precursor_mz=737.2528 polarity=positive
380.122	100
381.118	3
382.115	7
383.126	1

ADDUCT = [2M+Na]+
FORMULA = C16H21F2N3O2S
PRECURSOR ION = C32H42F4N6NaO4S2+
INSTRUMENT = Bruker timsTOF Pro 2
COLLISION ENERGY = 40 eV
CCS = 263.8
